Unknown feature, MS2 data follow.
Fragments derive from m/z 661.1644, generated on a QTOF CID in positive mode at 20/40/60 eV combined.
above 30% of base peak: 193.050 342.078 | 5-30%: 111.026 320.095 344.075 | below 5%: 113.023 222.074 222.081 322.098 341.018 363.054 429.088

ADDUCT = [2M+Na]+
FORMULA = C16H17NO4S
SMILES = Cc1ccsc1CNC(=O)c1cc(OC)c2c(c1)OCCO2
